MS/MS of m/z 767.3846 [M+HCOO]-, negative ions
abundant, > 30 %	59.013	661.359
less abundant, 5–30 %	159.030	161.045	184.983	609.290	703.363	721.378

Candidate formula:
C38H58O13
Losses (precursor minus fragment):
CH2O2 (formic acid from the adduct) to 721.378
Which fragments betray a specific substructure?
59.013 = acetate or sugar cross-ring ion
Compound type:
Steroidal glycosides
Molecule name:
Arvenin II
What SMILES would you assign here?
CC(C)(CCC(=O)C(C)(O)C1C(O)CC2(C)C3CC=C4C(CC(OC5OC(CO)C(O)C(O)C5O)C(=O)C4(C)C)C3(C)C(=O)CC12C)OC(C)=O
Most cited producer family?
Cucurbitaceae
Instrument:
Orbitrap ID-X
Which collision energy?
NCE 20
